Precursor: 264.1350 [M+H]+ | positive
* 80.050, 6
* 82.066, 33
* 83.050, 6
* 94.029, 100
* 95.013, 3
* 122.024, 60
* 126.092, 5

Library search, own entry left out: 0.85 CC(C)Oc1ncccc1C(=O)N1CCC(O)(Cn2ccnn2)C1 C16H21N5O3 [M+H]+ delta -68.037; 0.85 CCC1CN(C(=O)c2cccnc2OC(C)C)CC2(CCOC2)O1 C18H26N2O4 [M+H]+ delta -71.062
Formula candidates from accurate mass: C13H17N3O3 (+2.8 ppm), C12H22ClNO3 (-4.2 ppm), C8H17F4N3O2 (+7.7 ppm); 11 CHNOPSFCl formulas within 10 ppm
Write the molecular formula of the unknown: C13H17N3O3
Ion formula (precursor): C13H18N3O3+
In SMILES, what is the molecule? NC(=O)CC1CCN(C(=O)c2ccc(O)nc2)CC1
Which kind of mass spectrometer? Bruker timsTOF Pro 2
Which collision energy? 60 eV
Collision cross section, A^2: 160.0
